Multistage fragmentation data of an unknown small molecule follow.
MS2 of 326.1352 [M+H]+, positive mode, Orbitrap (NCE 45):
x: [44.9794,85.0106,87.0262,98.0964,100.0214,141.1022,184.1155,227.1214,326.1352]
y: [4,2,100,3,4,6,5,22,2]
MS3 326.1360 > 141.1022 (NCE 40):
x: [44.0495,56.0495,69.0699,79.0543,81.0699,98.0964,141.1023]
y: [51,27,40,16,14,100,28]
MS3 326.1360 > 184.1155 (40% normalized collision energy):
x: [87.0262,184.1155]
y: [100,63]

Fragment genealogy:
C15H24N3OS2+ -(C8H11NS2)-> C7H13N2O+
C15H24N3OS2+ -(C5H6N2OS)-> C10H18NS+
1. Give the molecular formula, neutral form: C15H23N3OS2
2. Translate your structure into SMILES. O=C(NCC1CCN(C2CCSC2)CC1)Nc1cccs1
